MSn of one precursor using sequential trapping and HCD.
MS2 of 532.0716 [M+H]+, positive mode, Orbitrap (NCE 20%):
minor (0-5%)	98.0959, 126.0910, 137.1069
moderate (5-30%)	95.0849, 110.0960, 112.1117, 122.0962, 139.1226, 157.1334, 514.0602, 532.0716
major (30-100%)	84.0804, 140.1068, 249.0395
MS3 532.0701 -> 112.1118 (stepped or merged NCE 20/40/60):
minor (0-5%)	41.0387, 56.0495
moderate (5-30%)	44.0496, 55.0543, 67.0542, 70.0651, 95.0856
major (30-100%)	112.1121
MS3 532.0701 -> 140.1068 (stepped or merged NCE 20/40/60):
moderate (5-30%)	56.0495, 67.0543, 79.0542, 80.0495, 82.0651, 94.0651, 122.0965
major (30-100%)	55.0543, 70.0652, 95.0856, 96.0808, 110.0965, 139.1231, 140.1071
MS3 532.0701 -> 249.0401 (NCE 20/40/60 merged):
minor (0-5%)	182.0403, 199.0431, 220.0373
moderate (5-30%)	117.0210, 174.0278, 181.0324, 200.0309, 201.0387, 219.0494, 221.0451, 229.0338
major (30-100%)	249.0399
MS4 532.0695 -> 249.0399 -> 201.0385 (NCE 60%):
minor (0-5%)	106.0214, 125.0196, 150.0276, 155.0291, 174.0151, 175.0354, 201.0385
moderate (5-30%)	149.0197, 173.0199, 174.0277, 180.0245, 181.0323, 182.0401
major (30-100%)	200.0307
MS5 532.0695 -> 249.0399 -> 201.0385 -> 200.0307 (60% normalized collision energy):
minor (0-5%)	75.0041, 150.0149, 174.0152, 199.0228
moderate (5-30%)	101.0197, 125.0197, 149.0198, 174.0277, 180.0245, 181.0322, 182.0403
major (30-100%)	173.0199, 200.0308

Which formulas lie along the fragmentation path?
C21H22F3IN3O2+ -(C14H8F3IN2O2)-> C7H14N+
C21H22F3IN3O2+ -(C13H8F3IN2O)-> C8H14NO+
C21H22F3IN3O2+ -(C8H16IN2O)-> C13H6F3NO+ -(CHFO)-> C12H5F2N+ -(H)-> C12H4F2N+
Write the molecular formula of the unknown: C21H21F3IN3O2
Which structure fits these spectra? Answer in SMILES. O=C(c1ccc(F)c(F)c1Nc1ccc(I)cc1F)N1CC(O)(C2CCCCN2)C1
Identify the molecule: Cobimetinib
